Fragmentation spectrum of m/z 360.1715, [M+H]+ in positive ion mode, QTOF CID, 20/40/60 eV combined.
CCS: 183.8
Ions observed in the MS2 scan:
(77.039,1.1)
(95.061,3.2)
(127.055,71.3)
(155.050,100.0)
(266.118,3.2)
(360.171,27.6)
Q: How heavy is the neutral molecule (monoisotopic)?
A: 359.1634
Q: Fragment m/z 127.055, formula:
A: C10H7+
Q: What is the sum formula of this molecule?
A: C22H21N3O2
Q: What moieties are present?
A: amide, benzene ring, pyridine, piperidine
Q: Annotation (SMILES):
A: O=C(Nc1ccccn1)C1CCCN(C(=O)c2cccc3ccccc23)C1
